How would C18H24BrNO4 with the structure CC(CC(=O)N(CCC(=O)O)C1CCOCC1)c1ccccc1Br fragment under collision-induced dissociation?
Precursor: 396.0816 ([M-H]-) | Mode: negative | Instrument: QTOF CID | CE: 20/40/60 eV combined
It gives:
#m/z	Relative intensity	Ion
78.9198	213	Br-
172.0980	999	C8H14NO3-
324.0607	71	C15H19BrNO2-
396.0827	300	C18H23BrNO4-
CCS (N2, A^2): 188.7
